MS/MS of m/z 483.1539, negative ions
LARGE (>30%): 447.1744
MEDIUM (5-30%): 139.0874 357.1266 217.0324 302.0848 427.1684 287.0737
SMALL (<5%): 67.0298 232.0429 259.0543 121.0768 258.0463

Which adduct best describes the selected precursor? [M+Cl]-. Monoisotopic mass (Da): 448.1835. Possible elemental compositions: C14H32N4O10S (+1.3 ppm), C31H25FO2 (+1.4 ppm), C21H23F3N6O2 (+2.3 ppm); 102 CHNOPSFCl formulas within 5 ppm. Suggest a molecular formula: C21H23F3N6O2. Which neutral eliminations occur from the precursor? ClH (hydrogen chloride) to 447.1744. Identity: Tanzisertib. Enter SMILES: OC1CCC(Nc2ncc3nc(Nc4c(F)cc(F)cc4F)n(C4CCOC4)c3n2)CC1. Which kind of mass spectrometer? Orbitrap ID-X, MSn scans merged into one pseudo-MS2. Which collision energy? NCE 15/20/40/60 merged.
